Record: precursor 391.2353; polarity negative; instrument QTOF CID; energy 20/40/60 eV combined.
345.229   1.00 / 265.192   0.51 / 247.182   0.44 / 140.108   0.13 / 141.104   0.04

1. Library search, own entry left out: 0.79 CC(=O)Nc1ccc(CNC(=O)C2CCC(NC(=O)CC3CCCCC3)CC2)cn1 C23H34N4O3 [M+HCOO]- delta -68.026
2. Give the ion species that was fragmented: [M+HCOO]-
3. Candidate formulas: C19H30N4O2 (+0.6 ppm), C9H28F2N10O2 (+1.8 ppm), C18H34O6 (+4.5 ppm), C15H26N10 (+8.4 ppm); 16 CHNOPSFCl formulas within 10 ppm
4. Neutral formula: C19H30N4O2
5. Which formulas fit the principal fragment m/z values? 345.229 C19H29N4O2-, 265.192 C15H25N2O2-, 247.182 C15H23N2O-
6. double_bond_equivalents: 7
7. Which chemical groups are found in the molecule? amide; imidazole
8. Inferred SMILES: O=C(CC1CCCCC1)NC1CCC(C(=O)NCc2ncc[nH]2)CC1
